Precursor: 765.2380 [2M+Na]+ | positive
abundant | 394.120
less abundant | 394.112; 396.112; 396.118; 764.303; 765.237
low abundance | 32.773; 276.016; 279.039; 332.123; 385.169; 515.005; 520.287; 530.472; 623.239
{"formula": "C17H18ClN7O", "rdbe": "12", "instrument": "Bruker timsTOF Pro 2", "collision_energy": "20 eV", "ccs": "271.1"}
